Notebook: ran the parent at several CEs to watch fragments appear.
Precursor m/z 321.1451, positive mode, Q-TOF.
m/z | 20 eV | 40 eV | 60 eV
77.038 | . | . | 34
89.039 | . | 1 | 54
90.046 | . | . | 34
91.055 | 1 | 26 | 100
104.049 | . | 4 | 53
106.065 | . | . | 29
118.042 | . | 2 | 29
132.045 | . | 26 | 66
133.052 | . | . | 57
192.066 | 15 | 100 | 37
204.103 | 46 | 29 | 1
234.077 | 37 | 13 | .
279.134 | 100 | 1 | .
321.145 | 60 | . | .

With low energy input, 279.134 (C14H19N2O4+) is the prominent product ion; with high energy input, 91.055 (C7H7+) is.
1. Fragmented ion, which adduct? [M+H]+
2. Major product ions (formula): 279.134 C14H19N2O4+, 234.077 C12H12NO4+, 204.103 C12H14NO2+, 192.066 C10H10NO3+, 133.052 C8H7NO+, 132.045 C8H6NO+, 118.042 C8H6O+, 106.065 C7H8N+
3. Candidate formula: C16H20N2O5
4. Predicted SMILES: CC(=O)OCC(=O)NCc1ccc(C(=O)N2CCOCC2)cc1
5. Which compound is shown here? ({[4-(morpholine-4-carbonyl)phenyl]methyl}carbamoyl)methyl acetate
